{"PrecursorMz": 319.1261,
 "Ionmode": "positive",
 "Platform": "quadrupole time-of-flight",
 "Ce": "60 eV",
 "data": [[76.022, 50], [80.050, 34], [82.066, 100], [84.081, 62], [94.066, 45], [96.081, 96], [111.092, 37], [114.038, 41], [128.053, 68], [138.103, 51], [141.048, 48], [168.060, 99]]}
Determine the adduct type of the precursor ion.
[M+H]+
How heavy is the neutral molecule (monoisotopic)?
318.1184
Formula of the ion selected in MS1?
C12H23N4O2S2+
Exercise: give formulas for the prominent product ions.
168.060 C7H10N3S+, 96.081 C6H10N+, 82.066 C5H8N+
Looking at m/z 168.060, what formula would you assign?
C7H10N3S+
Interpret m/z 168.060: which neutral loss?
C5H13NO2S
Diagnostic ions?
84.081 = tetrahydropyridinium (piperidine type)
Chemical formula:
C12H22N4O2S2
Determine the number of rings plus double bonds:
4
Predicted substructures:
sulfonamide, piperidine
Library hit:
N-({1-[3-(propan-2-yl)-1,2,4-thiadiazol-5-yl]piperidin-3-yl}methyl)methanesulfonamide
In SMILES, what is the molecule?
CC(C)c1nsc(N2CCCC(CNS(C)(=O)=O)C2)n1
